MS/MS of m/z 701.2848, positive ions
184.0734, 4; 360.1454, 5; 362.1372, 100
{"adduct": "[2M+Na]+", "formula": "C20H21NO4", "fragments": "362.1372 C20H21NNaO4+; 184.0734 C10H11NNaO+", "groups": "carboxylic acid, amide, methoxy, benzene ring", "smiles": "COc1cccc(C(CC(=O)O)NC(=O)c2cccc3c2CCC3)c1", "instrument": "Bruker timsTOF Pro 2", "collision_energy": "40 eV", "ccs": "269.5"}
